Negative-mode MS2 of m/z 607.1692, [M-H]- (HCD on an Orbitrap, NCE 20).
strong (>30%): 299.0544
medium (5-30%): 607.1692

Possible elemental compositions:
C27H28ClF3N6O5 (+0.5 ppm), C25H36Cl2F5N2O3P (+0.7 ppm), C28H29N6O8P (-3.2 ppm), C30H35ClFO8P (+3.7 ppm), C28H32O15 (+3.9 ppm); 459 CHNOPSFCl formulas within 5 ppm
Molecular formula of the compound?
C28H32O15
Identify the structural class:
Flavonoids / Flavonoid glycosides
Natural-product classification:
Shikimates and Phenylpropanoids / Flavonoids / Flavones
Proposed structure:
COc1cc(-c2cc(=O)c3c(O)cc(OC4OC(CO)C(O)C(O)C4OC4OC(C)C(O)C(O)C4O)cc3o2)ccc1O
Name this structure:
7-O-[alpha-L-rhamnosyl-(1->2)-beta-D-glucosyl]chrysoeriol
Natural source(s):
Morinda morindoides
